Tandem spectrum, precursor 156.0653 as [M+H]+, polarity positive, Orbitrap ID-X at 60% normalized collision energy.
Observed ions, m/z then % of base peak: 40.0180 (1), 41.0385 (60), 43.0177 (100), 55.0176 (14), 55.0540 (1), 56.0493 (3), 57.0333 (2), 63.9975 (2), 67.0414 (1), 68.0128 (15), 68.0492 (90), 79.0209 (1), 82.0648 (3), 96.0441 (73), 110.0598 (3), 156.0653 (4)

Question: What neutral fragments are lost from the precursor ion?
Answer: C4H8O2 (C4H8O2) to 68.0128
Question: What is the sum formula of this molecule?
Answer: C7H9NO3
Question: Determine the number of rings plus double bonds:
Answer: 4
Question: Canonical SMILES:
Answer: OC(=O)c1nc(CC)oc1C
